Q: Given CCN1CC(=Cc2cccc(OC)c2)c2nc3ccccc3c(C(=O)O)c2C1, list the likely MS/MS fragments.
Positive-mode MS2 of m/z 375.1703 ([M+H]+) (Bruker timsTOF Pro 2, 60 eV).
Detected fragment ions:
167.074   60 (C12H9N+), 181.076   67 (C12H9N2+), 211.064   27 (C13H9NO2+),
225.066   100 (C13H9N2O2+), 226.072   52, 230.097   32 (C17H12N+),
241.089   95, 242.096   98 (C18H12N+), 243.103   71,
244.111   44 (C18H14N+), 253.096   67 (C15H13N2O2+), 254.097   59 (C19H12N+),
270.092   57 (C19H12NO+), 271.095   30, 286.087   48 (C19H12NO2+),
314.082   28 (C20H12NO3+)
CCS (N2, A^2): 196.3
